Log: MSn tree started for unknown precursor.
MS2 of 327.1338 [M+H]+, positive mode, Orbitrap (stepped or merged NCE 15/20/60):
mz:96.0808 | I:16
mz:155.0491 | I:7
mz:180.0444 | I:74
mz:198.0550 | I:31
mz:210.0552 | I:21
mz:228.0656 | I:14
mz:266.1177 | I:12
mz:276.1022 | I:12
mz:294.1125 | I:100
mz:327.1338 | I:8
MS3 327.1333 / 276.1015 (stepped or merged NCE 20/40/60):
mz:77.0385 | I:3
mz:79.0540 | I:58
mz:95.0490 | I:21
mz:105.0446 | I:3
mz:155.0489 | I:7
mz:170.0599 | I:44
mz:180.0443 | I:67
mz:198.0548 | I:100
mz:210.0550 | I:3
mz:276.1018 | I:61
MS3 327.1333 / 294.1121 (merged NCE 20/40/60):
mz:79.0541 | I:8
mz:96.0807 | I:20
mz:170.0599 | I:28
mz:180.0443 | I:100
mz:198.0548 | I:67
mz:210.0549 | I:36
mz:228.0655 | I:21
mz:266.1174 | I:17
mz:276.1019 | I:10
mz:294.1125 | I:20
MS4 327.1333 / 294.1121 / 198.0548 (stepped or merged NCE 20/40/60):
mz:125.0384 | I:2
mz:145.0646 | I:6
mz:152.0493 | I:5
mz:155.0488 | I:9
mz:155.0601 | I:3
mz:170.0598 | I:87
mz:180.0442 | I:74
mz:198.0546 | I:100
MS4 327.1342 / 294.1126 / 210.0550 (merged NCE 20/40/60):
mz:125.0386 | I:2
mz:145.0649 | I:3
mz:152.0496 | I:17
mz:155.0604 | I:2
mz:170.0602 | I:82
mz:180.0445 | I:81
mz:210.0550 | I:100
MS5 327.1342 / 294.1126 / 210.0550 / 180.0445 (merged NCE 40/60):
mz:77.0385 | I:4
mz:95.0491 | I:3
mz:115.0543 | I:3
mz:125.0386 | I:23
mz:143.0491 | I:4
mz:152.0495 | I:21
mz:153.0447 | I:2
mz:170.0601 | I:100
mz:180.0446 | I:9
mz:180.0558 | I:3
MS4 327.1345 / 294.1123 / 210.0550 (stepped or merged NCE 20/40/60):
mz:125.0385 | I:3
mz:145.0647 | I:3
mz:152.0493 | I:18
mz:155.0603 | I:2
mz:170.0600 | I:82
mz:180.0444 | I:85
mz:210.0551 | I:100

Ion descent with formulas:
C18H19N2O4+, minus H5NO2 gives C18H14NO2+
C18H19N2O4+, minus H3NO gives C18H16NO3+, minus C6H8O gives C12H8NO2+
C18H19N2O4+, minus H3NO gives C18H16NO3+, minus C5H8O gives C13H8NO2+, minus CH2O gives C12H6NO+
FORMULA	C18H18N2O4
CLASS	Organoheterocyclic compounds > Isoquinolines and derivatives > Isoquinolones and derivatives
SMILES	O=C(CCCCCN1C(=O)c2cccc3cccc(c23)C1=O)NO
NAME	scriptaid
